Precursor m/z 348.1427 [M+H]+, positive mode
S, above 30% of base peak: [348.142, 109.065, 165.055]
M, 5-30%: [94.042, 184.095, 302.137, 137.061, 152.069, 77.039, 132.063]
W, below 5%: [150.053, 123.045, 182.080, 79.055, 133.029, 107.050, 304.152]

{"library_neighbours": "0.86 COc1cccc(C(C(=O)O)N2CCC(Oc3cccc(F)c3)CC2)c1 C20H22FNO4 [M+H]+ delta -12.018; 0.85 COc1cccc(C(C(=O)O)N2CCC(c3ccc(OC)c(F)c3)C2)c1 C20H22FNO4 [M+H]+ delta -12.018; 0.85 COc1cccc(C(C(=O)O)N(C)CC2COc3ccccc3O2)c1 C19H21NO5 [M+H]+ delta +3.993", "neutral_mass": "347.1344", "formula": "C16H20F3NO4", "precursor_ion": "C16H21F3NO4+", "neutral_losses": "CH2O2 (formic acid (or H2O + CO)) to 302.137", "smiles": "COc1cccc(C(C(=O)O)N2CCC(OC)(C(F)(F)F)CC2)c1", "instrument": "Bruker timsTOF Pro 2", "collision_energy": "stepped 20/40/60 eV", "ccs": "176.1"}
